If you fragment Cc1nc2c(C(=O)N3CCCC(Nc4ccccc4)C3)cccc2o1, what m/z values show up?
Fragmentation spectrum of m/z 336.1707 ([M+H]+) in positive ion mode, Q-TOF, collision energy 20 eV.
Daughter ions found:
strong (>30%): 160.040 243.113 336.171
medium (5-30%): 84.082 189.067 253.098
weak (<5%): 178.051 318.161
